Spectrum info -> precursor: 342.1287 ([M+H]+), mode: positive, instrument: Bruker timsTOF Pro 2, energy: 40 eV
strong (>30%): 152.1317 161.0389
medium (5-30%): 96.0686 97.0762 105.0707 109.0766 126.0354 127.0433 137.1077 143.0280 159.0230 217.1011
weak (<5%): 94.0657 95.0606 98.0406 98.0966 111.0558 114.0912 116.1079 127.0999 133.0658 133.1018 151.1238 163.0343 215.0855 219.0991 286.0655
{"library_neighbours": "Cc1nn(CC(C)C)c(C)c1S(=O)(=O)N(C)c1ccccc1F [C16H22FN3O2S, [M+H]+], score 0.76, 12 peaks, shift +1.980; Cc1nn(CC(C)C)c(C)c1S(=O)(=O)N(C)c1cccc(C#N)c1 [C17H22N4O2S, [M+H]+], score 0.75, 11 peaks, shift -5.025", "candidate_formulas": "C9H20ClN7O5 (-0.1 ppm), C15H20FN3O3S (+1.4 ppm), C12H21F2N3O4S (-1.9 ppm); 65 CHNOPSFCl formulas within 10 ppm", "formula": "C15H20FN3O3S", "smiles": "Cc1nn(CC(C)C)c(C)c1S(=O)(=O)Nc1c(O)cccc1F"}
